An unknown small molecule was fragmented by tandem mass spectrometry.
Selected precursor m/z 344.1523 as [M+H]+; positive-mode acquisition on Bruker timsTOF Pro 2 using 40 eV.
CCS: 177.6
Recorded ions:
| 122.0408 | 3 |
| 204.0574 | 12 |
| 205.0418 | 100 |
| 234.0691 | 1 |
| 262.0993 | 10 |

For [M+H]+ the neutral molecule weighs 344.1523 - 1.0073 = 343.1450.
Neutral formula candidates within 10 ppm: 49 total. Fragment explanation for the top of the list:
C17H18FN5O2 +1.7 ppm, 100%
C14H19F2N5O3 -1.7 ppm, 100%
C9H25N7O3S2 -2.9 ppm, 100%
C12H19ClFN9 +4.2 ppm, 100%
Product-ion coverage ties C17H18FN5O2 with C14H19F2N5O3; formula assigned as C17H18FN5O2 (+1.7 ppm, RDBE 11).
Diagnostic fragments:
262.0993 C13H13FN3O2+, loss of C4H6N2
205.0418 C10H6FN2O2+, loss of C7H13N3
204.0574 C10H7FN3O+, loss of C7H12N2O
Fragment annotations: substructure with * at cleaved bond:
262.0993 *CCCNC(=O)c1nn(-c2ccccc2F)cc1O
205.0418 *C(=O)c1nn(-c2ccccc2F)cc1O
204.0574 *NC(=O)c1nn(-c2ccccc2F)cc1*
Everything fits Cc1nccn1CCCNC(=O)c1nn(-c2ccccc2F)cc1O, a C17H18FN5O2 molecule.
